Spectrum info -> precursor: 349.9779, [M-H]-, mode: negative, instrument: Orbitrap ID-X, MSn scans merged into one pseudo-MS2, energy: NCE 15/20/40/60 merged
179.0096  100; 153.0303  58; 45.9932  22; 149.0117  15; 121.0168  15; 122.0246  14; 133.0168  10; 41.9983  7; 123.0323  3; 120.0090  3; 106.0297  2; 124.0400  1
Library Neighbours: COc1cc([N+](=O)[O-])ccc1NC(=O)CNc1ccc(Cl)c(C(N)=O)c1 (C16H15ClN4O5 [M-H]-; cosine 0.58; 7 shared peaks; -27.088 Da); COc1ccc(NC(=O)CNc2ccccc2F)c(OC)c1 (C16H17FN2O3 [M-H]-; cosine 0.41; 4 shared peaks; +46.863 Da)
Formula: C13H10BrN3O4
Rdbe: 10
Class: Nitrophenols
Groups: phenol; nitro; urea; benzene ring; aryl bromide
Smiles: O=C(Nc1ccc([N+](=O)[O-])cc1O)Nc1ccccc1Br
